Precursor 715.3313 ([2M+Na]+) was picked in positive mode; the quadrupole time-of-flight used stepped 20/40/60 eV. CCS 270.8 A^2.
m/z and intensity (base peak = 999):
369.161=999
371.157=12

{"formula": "C19H26N2O2S"}
